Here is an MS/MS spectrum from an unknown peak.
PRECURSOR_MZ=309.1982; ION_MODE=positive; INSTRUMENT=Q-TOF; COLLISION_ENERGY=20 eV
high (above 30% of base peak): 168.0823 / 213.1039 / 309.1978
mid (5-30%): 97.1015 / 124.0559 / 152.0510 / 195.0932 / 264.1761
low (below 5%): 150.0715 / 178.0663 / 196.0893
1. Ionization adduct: [M+H]+
2. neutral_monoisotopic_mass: 308.1900
3. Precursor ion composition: C17H26FN2O2+
4. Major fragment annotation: 264.1761 C16H23FNO+; 213.1039 C10H14FN2O2+; 195.0932 C10H12FN2O+; 168.0823 C9H11FNO+; 152.0510 C8H7FNO+; 150.0715 C9H9FN+; 124.0559 C7H7FN+; 97.1015 C7H13+
5. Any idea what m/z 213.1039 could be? C10H14FN2O2+
6. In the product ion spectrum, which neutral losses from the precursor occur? CH3NO (formamide (or NH3 + CO)) to 264.1761
7. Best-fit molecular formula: C17H25FN2O2
8. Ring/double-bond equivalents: 6
9. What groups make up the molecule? amide; secondary amine; benzene ring; aryl fluoride
10. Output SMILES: C1(OCCNC(C(N)=O)c2ccc(F)cc2)CCCCC1C
